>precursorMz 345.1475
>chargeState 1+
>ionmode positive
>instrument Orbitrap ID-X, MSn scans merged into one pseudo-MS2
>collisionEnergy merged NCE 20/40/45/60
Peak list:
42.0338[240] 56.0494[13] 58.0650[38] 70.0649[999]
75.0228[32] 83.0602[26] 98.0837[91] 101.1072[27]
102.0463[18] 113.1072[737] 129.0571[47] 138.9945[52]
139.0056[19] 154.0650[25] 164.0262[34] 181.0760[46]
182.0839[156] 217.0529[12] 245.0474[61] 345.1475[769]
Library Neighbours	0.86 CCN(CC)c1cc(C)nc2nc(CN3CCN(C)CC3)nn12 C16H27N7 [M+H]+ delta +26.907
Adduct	[M+H]+
Formula	C18H21ClN4O
Precursor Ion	C18H22ClN4O+
Smiles	CN1CCN(CC(C#N)Cc2cc(-c3ccccc3Cl)on2)CC1
